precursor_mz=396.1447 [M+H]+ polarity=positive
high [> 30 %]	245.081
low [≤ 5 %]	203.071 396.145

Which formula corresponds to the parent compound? C22H21NO6. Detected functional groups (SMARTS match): carboxylic acid, amide, methoxy, benzene ring. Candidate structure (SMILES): COc1ccc2c(C)c(CCC(=O)NC(C(=O)O)c3ccccc3)c(=O)oc2c1. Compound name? 2-[3-(7-METHOXY-4-METHYL-2-OXO-2H-CHROMEN-3-YL)PROPANAMIDO]-2-PHENYLACETIC ACID. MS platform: Orbitrap ID-X. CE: NCE 15%.
